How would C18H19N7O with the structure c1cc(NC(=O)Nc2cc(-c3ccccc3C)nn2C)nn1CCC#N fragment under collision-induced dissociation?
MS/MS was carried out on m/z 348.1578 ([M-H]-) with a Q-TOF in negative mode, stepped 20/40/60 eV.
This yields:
82.0415   51.2 "C3H4N3-"
108.0207   100.0 "C4H2N3O-"
171.0807   42.4
184.0882   12.0 "C11H10N3-"
186.1040   98.5 "C11H12N3-"
295.1301   4.1 "C15H15N6O-"
348.1577   7.4 "C18H18N7O-"
